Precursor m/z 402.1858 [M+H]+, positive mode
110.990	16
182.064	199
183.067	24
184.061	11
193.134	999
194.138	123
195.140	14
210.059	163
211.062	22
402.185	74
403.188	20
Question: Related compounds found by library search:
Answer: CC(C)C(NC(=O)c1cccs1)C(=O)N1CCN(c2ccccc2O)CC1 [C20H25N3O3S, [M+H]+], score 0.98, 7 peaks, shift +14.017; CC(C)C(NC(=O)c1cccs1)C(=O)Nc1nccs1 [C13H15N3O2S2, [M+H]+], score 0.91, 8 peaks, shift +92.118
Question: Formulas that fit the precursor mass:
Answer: C20H32ClNO3S (-1.5 ppm), C19H21F2N7O (+2.4 ppm), C21H27N3O3S (+3.0 ppm), C11H25F2N9O3S (+4.0 ppm), C18H29Cl2N5O (+9.0 ppm); 96 CHNOPSFCl formulas within 10 ppm
Question: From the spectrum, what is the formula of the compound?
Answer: C21H27N3O3S
Question: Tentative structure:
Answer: COc1cccc(N2CCN(C(=O)C(NC(=O)c3cccs3)C(C)C)CC2)c1
Question: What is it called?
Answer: N-{1-[4-(3-methoxyphenyl)piperazin-1-yl]-3-methyl-1-oxobutan-2-yl}thiophene-2-carboxamide
Question: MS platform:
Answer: Bruker timsTOF Pro 2
Question: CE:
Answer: 20 eV
Question: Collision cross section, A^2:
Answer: 193.9
